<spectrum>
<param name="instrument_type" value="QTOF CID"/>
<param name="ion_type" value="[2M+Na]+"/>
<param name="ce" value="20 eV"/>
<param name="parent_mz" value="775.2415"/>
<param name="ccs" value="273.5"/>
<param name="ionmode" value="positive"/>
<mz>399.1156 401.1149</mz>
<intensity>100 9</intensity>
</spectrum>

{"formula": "C19H21FN2O3S"}
